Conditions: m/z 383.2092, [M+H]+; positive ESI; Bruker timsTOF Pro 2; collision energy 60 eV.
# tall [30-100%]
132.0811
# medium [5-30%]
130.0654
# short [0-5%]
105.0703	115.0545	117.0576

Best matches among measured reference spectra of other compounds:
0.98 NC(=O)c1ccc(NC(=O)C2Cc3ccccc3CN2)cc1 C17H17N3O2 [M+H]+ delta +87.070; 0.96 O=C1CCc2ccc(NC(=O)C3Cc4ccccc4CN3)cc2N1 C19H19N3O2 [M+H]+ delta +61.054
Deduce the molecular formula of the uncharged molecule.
C21H26N4O3
Structure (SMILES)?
CC(=O)N1Cc2ccccc2CC1C(=O)N1CCN(Cc2cc(C)no2)CC1
